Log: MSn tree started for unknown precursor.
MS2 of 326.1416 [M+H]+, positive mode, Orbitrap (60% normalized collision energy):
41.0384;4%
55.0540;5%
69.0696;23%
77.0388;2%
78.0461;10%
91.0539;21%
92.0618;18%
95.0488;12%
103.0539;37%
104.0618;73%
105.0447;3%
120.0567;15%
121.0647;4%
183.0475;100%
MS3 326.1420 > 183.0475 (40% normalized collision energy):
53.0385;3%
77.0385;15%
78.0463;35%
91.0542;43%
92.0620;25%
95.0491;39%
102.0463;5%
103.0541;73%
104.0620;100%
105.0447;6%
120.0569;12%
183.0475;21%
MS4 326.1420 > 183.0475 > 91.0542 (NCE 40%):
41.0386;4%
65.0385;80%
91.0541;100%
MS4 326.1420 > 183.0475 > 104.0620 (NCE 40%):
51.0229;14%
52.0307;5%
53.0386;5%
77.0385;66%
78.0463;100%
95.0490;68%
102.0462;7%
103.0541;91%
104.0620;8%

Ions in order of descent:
C16H24NO4S+ -(C7H13NO2)-> C9H11O2S+ -(C2H4O2S)-> C7H7+
C16H24NO4S+ -(C7H13NO2)-> C9H11O2S+ -(CH3O2S)-> C8H8+
Formula	C16H23NO4S
Smiles	Cc1ccc(CNC(=O)C2(C(C)C)COC2)cc1S(C)(=O)=O
Name	N-[(3-methanesulfonyl-4-methylphenyl)methyl]-3-(propan-2-yl)oxetane-3-carboxamide
